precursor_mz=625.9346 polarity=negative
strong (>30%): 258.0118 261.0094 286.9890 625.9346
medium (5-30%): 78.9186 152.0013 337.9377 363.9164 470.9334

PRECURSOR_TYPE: [M-H]-. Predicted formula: C24H17BrCl2FN3O5S. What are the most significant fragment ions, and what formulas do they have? 78.9186 Br-. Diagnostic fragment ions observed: 78.9186 = bromide. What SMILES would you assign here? N(C(=O)Cc1ccc(Br)c(Oc2cc(Cl)cc(C#N)c2)c1F)c1ccc(S(=O)(=O)NC(=O)CC)cc1Cl. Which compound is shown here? Elsulfavirine. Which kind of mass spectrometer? Orbitrap ID-X. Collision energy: NCE 20.
